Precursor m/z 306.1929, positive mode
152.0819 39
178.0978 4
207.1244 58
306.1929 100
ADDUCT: [M+H]+
CANDIDATE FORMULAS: C15H23N5O2 (+1.5 ppm), C12H24FN5O3 (-2.3 ppm), C13H28N3O3P (-3.9 ppm), C14H28ClN3O2 (-4.5 ppm); 6 CHNOPSFCl formulas within 5 ppm
FORMULA: C15H23N5O2
SMILES: COc1cc(N2CCN(CC(=O)N3CCCC3)CC2)ncn1
INSTRUMENT: Orbitrap ID-X
COLLISION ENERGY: NCE 20%
